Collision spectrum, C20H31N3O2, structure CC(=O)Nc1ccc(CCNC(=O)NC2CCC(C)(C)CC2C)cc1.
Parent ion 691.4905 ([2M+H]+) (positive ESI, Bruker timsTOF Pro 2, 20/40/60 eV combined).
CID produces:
346.249 100 C20H32N3O2+
205.098 52 C11H13N2O2+
222.124 24 C11H16N3O2+
162.092 10 C10H12NO+
142.159 7 C9H20N+
179.119 6 C10H15N2O+
125.132 4 C9H17+
Collision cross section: 268.1
